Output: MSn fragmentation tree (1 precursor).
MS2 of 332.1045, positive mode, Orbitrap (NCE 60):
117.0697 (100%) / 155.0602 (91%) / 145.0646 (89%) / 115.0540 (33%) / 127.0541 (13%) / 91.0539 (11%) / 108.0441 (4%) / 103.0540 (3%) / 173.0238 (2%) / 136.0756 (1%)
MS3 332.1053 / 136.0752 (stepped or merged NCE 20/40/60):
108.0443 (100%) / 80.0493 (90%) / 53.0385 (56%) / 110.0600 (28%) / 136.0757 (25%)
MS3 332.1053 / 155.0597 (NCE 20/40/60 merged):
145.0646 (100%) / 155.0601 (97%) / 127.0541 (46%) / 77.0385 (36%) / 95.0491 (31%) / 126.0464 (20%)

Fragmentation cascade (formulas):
C18H19ClNO3+, minus C10H9ClO2 gives C8H10NO+
Adduct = [M+H]+
Formula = C18H18ClNO3
Smiles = COc1cc(NC(=O)C2CC2c2ccccc2)c(OC)cc1Cl
